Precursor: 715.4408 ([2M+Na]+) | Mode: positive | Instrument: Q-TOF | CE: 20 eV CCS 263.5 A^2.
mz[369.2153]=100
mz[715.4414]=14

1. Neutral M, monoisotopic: 346.2256
2. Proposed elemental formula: C20H30N2O3
3. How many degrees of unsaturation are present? 7
